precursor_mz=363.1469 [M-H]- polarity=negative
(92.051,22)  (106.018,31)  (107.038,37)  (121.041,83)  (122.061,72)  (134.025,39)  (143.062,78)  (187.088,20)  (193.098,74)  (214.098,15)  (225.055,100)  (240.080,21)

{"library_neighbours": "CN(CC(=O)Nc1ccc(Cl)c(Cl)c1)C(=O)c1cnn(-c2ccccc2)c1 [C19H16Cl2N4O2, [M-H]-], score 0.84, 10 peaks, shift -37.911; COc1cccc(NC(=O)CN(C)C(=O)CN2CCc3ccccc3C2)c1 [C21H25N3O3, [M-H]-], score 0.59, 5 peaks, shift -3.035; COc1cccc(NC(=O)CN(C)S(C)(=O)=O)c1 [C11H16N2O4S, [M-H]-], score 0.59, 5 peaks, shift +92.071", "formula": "C20H20N4O3", "rdbe": "13", "groups": "amide; methoxy; benzene ring; pyrazole", "smiles": "COc1cccc(NC(=O)CN(C)C(=O)c2cnn(-c3ccccc3)c2)c1", "name": "N-(3-methoxyphenyl)-2-[N-methyl-1-(1-phenyl-1H-pyrazol-4-yl)formamido]acetamide", "instrument": "Bruker timsTOF Pro 2", "collision_energy": "40 eV", "ccs": "188.9"}
